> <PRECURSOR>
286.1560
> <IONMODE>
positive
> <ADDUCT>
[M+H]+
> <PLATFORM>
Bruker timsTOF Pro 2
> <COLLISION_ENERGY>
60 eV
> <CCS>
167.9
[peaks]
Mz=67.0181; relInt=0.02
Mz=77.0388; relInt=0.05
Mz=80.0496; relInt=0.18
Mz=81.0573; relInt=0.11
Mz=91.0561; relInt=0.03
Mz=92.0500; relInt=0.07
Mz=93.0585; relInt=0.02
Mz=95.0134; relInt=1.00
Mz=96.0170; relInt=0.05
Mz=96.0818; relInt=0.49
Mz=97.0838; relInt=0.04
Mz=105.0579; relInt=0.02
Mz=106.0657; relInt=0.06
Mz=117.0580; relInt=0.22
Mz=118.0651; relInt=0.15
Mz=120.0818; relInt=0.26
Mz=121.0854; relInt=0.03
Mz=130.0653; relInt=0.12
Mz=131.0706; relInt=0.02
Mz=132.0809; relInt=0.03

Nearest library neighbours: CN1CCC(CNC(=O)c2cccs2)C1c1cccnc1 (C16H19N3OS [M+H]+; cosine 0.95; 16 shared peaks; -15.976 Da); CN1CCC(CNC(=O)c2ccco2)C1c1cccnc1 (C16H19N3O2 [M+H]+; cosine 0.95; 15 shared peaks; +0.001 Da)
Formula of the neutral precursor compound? C16H19N3O2
Proper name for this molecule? N-{[(2R,3S)-1-methyl-2-(pyridin-3-yl)pyrrolidin-3-yl]methyl}furan-3-carboxamide
Structure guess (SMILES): CN1CCC(CNC(=O)c2ccoc2)C1c1cccnc1
